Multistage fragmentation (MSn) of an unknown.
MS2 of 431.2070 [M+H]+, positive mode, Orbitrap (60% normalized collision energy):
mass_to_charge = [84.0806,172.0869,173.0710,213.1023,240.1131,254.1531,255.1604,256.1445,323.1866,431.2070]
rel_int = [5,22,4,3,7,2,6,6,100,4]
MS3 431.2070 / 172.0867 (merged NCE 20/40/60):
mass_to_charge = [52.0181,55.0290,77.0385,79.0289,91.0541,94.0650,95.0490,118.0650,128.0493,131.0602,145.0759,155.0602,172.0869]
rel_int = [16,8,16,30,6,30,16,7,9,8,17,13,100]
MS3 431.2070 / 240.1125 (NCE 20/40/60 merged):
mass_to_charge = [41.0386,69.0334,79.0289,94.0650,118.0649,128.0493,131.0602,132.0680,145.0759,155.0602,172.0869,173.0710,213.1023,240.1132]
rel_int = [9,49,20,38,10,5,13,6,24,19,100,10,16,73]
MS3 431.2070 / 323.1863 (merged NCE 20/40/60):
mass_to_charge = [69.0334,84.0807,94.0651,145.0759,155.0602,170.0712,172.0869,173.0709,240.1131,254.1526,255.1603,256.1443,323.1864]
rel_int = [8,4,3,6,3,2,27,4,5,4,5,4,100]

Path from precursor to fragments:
C25H27N4O3+, minus C15H17NO3 gives C10H10N3+
C25H27N4O3+, minus C11H13NO2 gives C14H14N3O+
C25H27N4O3+, minus C6H4O2 gives C19H23N4O+
Formula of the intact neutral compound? C25H26N4O3
Write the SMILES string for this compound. CC1Oc2ccccc2OC1C(=O)Nc1ccc(-c2ccc(N3CCCCC3)nn2)cc1
